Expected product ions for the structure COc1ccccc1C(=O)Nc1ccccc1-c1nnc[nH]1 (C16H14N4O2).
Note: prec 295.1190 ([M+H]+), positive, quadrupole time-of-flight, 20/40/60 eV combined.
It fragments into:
77.040 13 C6H5+
92.027 7
135.045 100 C8H7O2+
